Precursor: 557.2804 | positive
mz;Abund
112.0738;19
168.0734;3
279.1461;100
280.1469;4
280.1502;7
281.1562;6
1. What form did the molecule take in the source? [2M+H]+
2. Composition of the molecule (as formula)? C13H18N4O3
3. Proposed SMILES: COc1ncc(NC(=O)C2CCNCC2)cc1C(N)=O
4. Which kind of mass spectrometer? Bruker timsTOF Pro 2
5. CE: 40 eV
